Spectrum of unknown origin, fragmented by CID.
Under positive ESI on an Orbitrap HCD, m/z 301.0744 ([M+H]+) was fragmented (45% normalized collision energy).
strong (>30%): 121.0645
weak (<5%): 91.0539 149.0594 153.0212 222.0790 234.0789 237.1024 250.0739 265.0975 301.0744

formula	C16H13ClN2O2
smiles	c12ccccc1n(CC(=O)c1ccc(OC)cc1)c(Cl)n2
